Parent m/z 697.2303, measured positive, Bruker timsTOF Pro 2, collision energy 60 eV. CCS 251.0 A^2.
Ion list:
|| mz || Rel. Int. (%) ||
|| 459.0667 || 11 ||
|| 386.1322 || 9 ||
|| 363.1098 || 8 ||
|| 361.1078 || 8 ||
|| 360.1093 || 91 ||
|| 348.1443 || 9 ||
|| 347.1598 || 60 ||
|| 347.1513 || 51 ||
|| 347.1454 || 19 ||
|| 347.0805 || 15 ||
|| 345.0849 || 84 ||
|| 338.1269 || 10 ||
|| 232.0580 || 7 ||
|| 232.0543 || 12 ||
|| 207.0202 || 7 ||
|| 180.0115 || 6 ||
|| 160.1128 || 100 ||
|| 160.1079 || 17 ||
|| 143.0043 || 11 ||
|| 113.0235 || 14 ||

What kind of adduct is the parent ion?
[2M+Na]+
Molecular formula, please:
C16H20ClN3O3
Structure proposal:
CCOc1cc(Cl)ccc1CNC(=O)c1c(C)nn(C)c1OC
Compound:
N-[(4-chloro-2-ethoxyphenyl)methyl]-5-methoxy-1,3-dimethyl-1H-pyrazole-4-carboxamide
